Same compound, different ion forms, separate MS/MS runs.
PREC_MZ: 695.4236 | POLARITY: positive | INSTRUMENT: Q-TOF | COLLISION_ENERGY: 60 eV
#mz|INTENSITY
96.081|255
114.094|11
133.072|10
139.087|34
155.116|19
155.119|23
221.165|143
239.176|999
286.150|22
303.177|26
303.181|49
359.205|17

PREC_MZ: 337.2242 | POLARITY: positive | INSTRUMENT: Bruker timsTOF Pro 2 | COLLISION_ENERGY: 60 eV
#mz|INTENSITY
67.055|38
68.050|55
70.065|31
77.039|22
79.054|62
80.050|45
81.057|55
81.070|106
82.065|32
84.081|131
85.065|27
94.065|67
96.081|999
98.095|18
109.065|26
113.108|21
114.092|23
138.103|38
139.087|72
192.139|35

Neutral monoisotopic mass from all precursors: 336.2172 from 695.4236 as [2M+Na]+; 336.2169 from 337.2242 as [M+H]+.
Q: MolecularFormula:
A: C17H28N4O3
Q: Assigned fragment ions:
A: from the [M+H]+ precursor, 139.087 C7H11N2O+; 96.081 C6H10N+; 94.065 C6H8N+; 84.081 C5H10N+; 81.070 C6H9+
Q: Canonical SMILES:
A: CCc1nc(CN2CCCC(NC(=O)CC3(O)CCCC3)C2)no1
Q: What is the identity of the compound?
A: N-{1-[(5-ethyl-1,2,4-oxadiazol-3-yl)methyl]piperidin-3-yl}-2-(1-hydroxycyclopentyl)acetamide
